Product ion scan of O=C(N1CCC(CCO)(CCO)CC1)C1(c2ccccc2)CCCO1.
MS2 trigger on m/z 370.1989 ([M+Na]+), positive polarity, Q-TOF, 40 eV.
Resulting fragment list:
MZ,height,ion
91.054,0.020,C7H7+
119.073,0.044,C8H9N+
119.085,0.028,C9H11+
120.079,0.022,C6H11NNa+
120.082,0.028,C8H10N+
121.083,0.023,
129.071,0.026,C10H9+
131.086,0.082,C10H11+
135.045,0.727,C8H7O2+
148.113,1.000,C10H14N+
149.061,0.030,C9H9O2+
CCS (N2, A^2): 190.1
